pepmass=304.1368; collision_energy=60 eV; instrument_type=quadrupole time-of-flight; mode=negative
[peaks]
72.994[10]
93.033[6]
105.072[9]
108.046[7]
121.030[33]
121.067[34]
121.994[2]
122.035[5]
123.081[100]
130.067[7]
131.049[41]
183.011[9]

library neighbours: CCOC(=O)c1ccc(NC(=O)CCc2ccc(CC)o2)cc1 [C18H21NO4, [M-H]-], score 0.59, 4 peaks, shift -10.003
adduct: [M-H]-
candidate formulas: C14H21F2NO4 (+0.7 ppm), C15H17F2N5 (-3.7 ppm), C12H18F3N5O (-7.4 ppm), C10H17F2N7O2 (+9.5 ppm); 25 CHNOPSFCl formulas within 10 ppm
formula: C14H21F2NO4
precursor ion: C14H20F2NO4-
groups: carboxylic acid, amide, piperidine
smiles: CCC(F)(F)C(=O)N1CCC(C2CCC(C(=O)O)O2)CC1
